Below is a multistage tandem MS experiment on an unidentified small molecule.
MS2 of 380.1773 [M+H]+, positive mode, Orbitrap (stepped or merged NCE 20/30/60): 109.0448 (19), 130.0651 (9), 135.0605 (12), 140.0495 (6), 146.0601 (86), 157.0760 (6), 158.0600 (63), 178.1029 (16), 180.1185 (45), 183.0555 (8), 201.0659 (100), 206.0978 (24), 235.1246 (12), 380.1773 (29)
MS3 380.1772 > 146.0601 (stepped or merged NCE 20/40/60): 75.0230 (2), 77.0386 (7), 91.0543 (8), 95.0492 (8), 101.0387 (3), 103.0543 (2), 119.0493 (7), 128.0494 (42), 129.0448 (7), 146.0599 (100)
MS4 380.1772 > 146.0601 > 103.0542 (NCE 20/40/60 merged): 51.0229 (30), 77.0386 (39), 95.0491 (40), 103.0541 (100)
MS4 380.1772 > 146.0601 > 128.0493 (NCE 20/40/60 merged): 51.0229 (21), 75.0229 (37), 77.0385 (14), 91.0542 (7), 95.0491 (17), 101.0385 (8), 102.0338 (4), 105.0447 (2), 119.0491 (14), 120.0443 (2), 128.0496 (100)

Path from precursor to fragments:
C22H23FN3O2+ -(C13H15FN2O)-> C9H8NO+ -(CHNO)-> C8H7+
C22H23FN3O2+ -(C13H15FN2O)-> C9H8NO+ -(H2O)-> C9H6N+
1. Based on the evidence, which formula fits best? C22H22FN3O2
2. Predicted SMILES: O=C(NCc1c[nH]c(=O)c2ccccc12)N1CCCCC1c1ccc(F)cc1
